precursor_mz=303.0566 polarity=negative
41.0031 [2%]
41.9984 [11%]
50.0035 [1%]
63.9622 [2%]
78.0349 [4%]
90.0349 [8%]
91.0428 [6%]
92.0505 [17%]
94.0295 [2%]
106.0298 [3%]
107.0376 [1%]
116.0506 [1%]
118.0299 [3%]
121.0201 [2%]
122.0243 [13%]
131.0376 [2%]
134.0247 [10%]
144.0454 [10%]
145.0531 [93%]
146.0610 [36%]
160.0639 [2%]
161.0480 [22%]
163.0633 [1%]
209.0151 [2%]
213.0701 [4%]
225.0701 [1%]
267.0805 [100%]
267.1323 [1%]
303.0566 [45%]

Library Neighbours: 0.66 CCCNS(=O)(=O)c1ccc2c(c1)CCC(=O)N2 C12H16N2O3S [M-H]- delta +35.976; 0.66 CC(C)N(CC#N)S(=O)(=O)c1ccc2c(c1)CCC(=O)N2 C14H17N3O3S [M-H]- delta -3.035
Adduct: [M-H]-
Candidate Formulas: C8H15F2N2O6P (+1.0 ppm), C12H17ClN2O3S (-3.2 ppm), C11H14F5O2P (-4.2 ppm); 36 CHNOPSFCl formulas within 5 ppm
Formula: C12H17ClN2O3S
Fragments: 267.0805 C12H15N2O3S-; 213.0701 C9H13N2O2S-; 146.0610 C9H8NO-; 144.0454 C9H6NO-; 92.0505 C6H6N-; 91.0428 C6H5N-; 90.0349 C6H4N-; 41.9984 CNO-
Diagnostic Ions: 41.9984 = cyanate
Smiles: O=C(Nc1ccc(S(=O)(=O)NC(C)C)cc1)C(C)Cl
Instrument: Orbitrap ID-X, MSn scans merged into one pseudo-MS2
Collision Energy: stepped or merged NCE 20/30/40/60
